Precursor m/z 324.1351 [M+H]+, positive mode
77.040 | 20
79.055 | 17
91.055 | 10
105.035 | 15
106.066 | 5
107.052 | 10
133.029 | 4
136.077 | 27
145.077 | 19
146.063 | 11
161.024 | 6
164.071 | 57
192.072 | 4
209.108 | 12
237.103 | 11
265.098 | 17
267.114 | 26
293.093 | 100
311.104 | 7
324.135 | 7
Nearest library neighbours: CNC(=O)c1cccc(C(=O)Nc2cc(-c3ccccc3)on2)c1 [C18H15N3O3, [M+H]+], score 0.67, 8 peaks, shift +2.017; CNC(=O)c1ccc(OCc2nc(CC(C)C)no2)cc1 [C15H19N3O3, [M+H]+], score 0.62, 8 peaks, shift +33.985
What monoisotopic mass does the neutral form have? 323.1270
Molecular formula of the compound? C18H17N3O3
Formula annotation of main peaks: 293.093 C17H13N2O3+, 267.114 C16H15N2O2+, 265.098 C16H13N2O2+, 164.071 C9H10NO2+, 145.077 C9H9N2+, 136.077 C8H10NO+, 79.055 C6H7+, 77.040 C6H5+
Structurally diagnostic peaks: 105.035 = benzoyl, 77.040 = phenyl
Does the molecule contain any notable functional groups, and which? amide, benzene ring
SMILES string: CNC(=O)c1cccc(OCc2nc(-c3cccc(C)c3)no2)c1
Instrument: Bruker timsTOF Pro 2
Energy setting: stepped 20/40/60 eV
Collision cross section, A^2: 174.1
